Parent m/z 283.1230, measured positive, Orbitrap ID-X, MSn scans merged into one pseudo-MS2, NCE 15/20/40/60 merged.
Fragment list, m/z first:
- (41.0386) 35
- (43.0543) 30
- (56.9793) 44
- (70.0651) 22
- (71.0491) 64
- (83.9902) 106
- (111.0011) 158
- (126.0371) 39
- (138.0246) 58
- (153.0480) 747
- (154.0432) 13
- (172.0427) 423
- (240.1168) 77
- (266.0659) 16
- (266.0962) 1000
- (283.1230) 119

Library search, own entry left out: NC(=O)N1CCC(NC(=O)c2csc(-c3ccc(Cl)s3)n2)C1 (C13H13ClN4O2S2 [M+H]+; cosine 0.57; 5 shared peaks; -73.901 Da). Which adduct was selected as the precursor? [M+H]+. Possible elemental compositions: C20H14N2 (+0.1 ppm), C12H18N4O2S (+2.4 ppm), C9H17ClF2N6 (-5.0 ppm); 15 CHNOPSFCl formulas within 5 ppm. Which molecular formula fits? C12H18N4O2S. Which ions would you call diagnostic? 70.0651 = pyrrolinium (proline/pyrrolidine immonium). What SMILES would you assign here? CC(C)c1nc(C(=O)NC2CCN(C(N)=O)C2)cs1. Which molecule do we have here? N-(1-carbamoylpyrrolidin-3-yl)-2-(propan-2-yl)-1,3-thiazole-4-carboxamide.
